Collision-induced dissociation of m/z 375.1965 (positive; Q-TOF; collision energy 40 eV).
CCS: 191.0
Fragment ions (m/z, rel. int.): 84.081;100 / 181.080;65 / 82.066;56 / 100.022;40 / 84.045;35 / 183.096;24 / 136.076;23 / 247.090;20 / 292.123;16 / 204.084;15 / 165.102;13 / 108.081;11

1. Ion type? [M+H]+
2. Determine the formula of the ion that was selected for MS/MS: C18H27N6OS+
3. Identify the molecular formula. C18H26N6OS
4. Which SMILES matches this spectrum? Cc1csc(C2CCN(C(=O)c3nnn(C4CCNCC4)c3C)CC2)n1
